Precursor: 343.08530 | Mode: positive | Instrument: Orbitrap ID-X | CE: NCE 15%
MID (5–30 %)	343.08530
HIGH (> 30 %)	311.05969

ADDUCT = [M+H]+
NEUTRAL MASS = 342.0787
CANDIDATE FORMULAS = C12H20Cl2F4O2 (+1.1 ppm), C16H14N4O3S (-1.9 ppm), C13H20F2O4S2 (+2.7 ppm), C9H20ClN6O2PS (-4.2 ppm), C10H20Cl2N6OS (-4.7 ppm); 50 CHNOPSFCl formulas within 5 ppm
FORMULA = C16H14N4O3S
FRAGMENTS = 311.05969 C15H11N4O2S+
NEUTRAL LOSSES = CH4O (methanol) to 311.05969
GROUPS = ester; amide; methoxy; benzene ring; thiophene
SMILES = COC(=O)c1sccc1NC(=O)c1ncn(-c2ccc(C)cc2)n1
